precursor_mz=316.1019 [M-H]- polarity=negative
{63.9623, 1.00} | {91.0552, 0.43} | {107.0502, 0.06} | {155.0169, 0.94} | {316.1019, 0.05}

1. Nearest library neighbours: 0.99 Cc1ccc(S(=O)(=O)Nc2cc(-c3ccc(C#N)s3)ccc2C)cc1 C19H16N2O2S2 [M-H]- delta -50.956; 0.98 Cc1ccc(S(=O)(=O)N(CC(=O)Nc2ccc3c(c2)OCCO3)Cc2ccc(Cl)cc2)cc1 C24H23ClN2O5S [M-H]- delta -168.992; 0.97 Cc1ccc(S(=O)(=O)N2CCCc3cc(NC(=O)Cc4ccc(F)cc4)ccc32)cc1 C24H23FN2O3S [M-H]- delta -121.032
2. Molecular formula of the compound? C17H19NO3S
3. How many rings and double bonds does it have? 9
4. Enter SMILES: Cc1ccc(S(=O)(=O)CCCC(=O)Nc2ccccc2)cc1
5. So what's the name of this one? N-phenyl-4-tosylbutanamide
6. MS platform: Orbitrap ID-X, MSn scans merged into one pseudo-MS2
7. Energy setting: stepped or merged NCE 15/20/40/60
